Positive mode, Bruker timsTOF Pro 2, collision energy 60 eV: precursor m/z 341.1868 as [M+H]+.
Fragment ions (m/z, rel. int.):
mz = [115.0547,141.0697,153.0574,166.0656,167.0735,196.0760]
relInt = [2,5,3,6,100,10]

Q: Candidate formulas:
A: C13H24N8OS (+0.4 ppm), C20H24N2O3 (+2.4 ppm), C10H25FN8O2S (-2.9 ppm), C12H28N4O5S (+4.4 ppm), C11H29N6O2PS (-4.4 ppm); 41 CHNOPSFCl formulas within 10 ppm
Q: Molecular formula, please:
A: C20H24N2O3
Q: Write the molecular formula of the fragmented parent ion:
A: C20H25N2O3+
Q: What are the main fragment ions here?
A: 196.0760 C13H10NO+, 167.0735 C12H9N+, 166.0656 C12H8N+, 153.0574 C11H7N+
Q: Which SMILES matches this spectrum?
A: c1ccc(C(=O)N2CC(OC)CC2COC)c(C)c1-c1ccccn1
